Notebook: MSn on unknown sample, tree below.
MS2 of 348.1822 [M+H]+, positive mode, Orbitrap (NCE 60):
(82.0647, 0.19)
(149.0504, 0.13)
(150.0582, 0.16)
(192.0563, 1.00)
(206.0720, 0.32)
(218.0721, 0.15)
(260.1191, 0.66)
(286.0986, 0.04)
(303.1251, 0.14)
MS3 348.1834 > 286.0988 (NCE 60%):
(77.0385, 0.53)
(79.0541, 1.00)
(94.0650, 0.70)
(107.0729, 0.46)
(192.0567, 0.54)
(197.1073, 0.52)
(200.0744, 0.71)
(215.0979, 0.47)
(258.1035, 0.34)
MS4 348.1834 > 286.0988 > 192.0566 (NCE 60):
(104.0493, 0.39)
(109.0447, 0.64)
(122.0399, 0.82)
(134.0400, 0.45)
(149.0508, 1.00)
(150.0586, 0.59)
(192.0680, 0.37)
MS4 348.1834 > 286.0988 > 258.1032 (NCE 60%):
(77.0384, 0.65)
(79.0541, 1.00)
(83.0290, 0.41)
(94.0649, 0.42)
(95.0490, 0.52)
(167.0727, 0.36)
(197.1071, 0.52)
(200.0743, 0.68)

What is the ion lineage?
C17H23FN5O2+ -(C2H10N2)-> C15H13FN3O2+ -(C6H6O)-> C9H7FN3O+
C17H23FN5O2+ -(C2H10N2)-> C15H13FN3O2+ -(CO)-> C14H13FN3O+
{"formula": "C17H22FN5O2", "smiles": "CCNC(=O)N1CCC(Cc2n[nH]c(=O)n2-c2ccccc2F)CC1"}
